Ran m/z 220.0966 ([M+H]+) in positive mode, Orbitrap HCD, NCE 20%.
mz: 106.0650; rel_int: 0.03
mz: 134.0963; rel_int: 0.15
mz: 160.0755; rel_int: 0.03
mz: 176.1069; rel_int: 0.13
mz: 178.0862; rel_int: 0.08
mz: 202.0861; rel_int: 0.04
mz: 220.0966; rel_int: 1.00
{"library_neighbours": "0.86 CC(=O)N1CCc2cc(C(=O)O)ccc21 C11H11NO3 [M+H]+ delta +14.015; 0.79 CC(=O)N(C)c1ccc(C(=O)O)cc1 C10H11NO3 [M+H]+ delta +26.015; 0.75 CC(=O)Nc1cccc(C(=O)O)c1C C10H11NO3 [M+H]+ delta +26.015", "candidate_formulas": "C12H13NO3 (-1.0 ppm), C7H14ClN5O (+2.9 ppm), C6H14N5O2P (+3.7 ppm), C7H13F4NO2 (+4.9 ppm); 5 CHNOPSFCl formulas within 5 ppm", "formula": "C12H13NO3", "fragments": "178.0862 C10H12NO2+; 176.1069 C11H14NO+; 134.0963 C9H12N+", "neutral_losses": "C2H2O (ketene) to 178.0862, CO2 (carbon dioxide) to 176.1069", "smiles": "c1c(C(=O)O)ccc2c1CCCN2C(C)=O"}
